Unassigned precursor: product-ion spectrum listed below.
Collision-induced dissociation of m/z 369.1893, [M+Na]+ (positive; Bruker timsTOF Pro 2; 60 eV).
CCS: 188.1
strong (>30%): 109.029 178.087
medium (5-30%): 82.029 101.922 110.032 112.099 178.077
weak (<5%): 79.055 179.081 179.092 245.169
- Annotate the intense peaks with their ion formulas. 178.087 C10H12NO2+; 112.099 C6H12N2+; 109.029 C6H5O2+; 82.029 C4H4NO+; 79.055 C6H7+
- Product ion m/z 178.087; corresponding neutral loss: C8H14N3NaO
- Which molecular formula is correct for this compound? C18H26N4O3
- Inferred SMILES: Cc1ccoc1C(=O)N1CCCN(Cc2noc(C(C)(C)C)n2)CC1
